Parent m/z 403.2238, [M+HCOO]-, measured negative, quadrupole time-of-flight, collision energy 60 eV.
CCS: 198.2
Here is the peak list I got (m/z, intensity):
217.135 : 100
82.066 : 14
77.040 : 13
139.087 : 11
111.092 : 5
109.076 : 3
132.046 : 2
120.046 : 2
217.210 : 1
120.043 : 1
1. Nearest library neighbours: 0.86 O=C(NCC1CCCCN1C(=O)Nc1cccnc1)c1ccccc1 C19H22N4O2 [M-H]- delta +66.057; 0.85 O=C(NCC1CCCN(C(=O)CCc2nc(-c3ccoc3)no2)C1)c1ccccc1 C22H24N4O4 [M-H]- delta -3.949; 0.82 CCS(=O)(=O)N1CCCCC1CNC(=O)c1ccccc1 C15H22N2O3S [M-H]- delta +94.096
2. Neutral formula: C21H30N2O3
3. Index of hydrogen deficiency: 8
4. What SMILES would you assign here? O=C(NCC1CCCN(C(=O)CCC2CCOCC2)C1)c1ccccc1
